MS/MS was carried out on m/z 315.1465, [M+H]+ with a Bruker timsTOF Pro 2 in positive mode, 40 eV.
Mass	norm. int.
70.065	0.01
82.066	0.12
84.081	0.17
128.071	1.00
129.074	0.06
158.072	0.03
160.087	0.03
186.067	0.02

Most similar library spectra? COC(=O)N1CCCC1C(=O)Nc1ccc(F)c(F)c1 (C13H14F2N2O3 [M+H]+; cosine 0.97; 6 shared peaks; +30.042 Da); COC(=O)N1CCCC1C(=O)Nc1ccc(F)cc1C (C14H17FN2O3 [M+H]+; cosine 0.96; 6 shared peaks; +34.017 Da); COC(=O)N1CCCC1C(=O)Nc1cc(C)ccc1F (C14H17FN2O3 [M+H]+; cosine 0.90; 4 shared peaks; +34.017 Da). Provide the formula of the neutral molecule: C16H18N4O3. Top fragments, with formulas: 128.071 C6H10NO2+; 84.081 C5H10N+; 82.066 C5H8N+. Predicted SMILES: c1cc(-c2cc[nH]n2)ccc1NC(=O)C1CCCN1C(=O)OC.
